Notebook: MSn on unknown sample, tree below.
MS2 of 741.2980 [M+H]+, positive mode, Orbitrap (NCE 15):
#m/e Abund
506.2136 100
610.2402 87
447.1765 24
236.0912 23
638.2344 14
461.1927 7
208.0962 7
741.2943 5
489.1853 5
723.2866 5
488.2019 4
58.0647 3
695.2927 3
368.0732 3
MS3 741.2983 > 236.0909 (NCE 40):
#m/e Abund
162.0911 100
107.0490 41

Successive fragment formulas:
C37H49N4O8S2+ -(C25H35N3O4S2)-> C12H14NO4+
MolecularFormula: C37H48N4O8S2. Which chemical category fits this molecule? Amino acids, peptides, and analogues. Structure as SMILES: CCCCC1(CCCC)CN(c2ccccc2)c2cc(SC)c(OCC(=O)NC(C(=O)NC(CC)C(=O)O)c3ccc(O)cc3)cc2S(=O)(=O)N1. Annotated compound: Odevixibat.
